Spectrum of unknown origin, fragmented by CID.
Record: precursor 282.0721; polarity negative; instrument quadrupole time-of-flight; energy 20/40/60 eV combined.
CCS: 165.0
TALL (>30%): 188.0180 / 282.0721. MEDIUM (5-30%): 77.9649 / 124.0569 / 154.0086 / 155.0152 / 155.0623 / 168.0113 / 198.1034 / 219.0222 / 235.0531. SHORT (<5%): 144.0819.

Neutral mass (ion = [M-H]-): 282.0721 + 1.0073 = 283.0794 Da.
Formula: C12H14FN3O2S, +1.1 ppm, RDBE 7 (one of 32 candidates at 10 ppm).
Assigned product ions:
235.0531 C11H11N2O2S-, loss of CH2FN
168.0113 C7H6NO2S-, loss of C5H7FN2
154.0086 C5H4N3OS-, loss of C7H9FO
77.9649 NO2S-, loss of C12H13FN2
Substructures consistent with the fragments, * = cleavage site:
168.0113 *NS(=O)(=O)c1ccc(C)cc1*
77.9649 *NS(*)(=O)=O
Answer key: 2-fluoro-4-methyl-N-[(1-methyl-1H-pyrazol-4-yl)methyl]benzene-1-sulfonamide (C12H14FN3O2S); SMILES Cc1ccc(S(=O)(=O)NCc2cnn(C)c2)c(F)c1
